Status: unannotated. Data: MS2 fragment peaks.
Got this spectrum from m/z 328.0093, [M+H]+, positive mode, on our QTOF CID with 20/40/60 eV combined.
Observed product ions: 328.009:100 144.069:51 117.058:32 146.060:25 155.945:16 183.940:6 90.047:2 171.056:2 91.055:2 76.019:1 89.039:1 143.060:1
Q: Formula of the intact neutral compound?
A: C15H10BrN3O
Q: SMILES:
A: O=C(Nc1cccc2ncccc12)c1cncc(Br)c1
Q: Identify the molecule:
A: 5-bromo-N-(quinolin-5-yl)pyridine-3-carboxamide
